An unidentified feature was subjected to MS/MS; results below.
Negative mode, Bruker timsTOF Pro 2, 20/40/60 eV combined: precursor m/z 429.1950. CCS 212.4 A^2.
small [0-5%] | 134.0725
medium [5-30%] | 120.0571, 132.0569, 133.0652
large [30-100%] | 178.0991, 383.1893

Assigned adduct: [M+HCOO]-. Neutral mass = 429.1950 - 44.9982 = 384.1968 Da.
Entry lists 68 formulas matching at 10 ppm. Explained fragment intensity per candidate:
C20H32O5S -0.6 ppm, 100%
C21H25FN4O2 +1.7 ppm, 100%
C24H32S2 +5.9 ppm, 100%
Product-ion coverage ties C21H25FN4O2 with C24H32S2; formula assigned as C21H25FN4O2 (+1.7 ppm, RDBE 11).
Reading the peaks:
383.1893 C21H24FN4O2-, loss of formic acid from the adduct (CH2O2)
178.0991 C9H12N3O-, loss of C13H14FNO3
134.0725 C7H8N3-, loss of C15H18FNO4
132.0569 C7H6N3-, loss of C15H20FNO4
120.0571 C6H6N3-, loss of C16H20FNO4
Interpreted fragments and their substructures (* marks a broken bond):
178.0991 *Nc1ccc(N2CCOCC2)nc1
The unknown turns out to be 3-[1-(4-fluorophenyl)cyclopentyl]-1-[6-(morpholin-4-yl)pyridin-3-yl]urea; its formula is C21H25FN4O2 and its SMILES is c1(F)ccc(C2(NC(=O)Nc3ccc(N4CCOCC4)nc3)CCCC2)cc1.
